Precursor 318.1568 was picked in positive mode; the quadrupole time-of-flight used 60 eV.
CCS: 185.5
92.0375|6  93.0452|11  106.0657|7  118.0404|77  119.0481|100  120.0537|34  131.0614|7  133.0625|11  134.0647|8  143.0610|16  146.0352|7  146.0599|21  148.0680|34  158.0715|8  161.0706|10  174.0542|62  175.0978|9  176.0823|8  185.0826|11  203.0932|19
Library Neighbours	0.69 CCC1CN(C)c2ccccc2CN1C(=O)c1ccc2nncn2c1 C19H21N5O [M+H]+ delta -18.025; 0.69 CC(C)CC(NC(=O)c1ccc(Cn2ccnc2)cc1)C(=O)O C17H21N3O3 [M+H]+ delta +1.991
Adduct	[M+H]+
Candidate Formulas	C8H25ClN7O2P (-0.2 ppm), C14H27Cl2F2N (+2.1 ppm), C15H19N5O3 (+2.3 ppm), C13H21F2N5S (+3.0 ppm), C15H19F4N3 (-6.3 ppm); 31 CHNOPSFCl formulas within 10 ppm
Formula	C15H19N5O3
Fragments	203.0932 C10H11N4O+; 185.0826 C10H9N4+; 175.0978 C9H11N4+; 118.0404 C6H4N3+; 93.0452 C5H5N2+
Smiles	CCC(NC(=O)c1ccc2nncn2c1)C(=O)N1CCOCC1
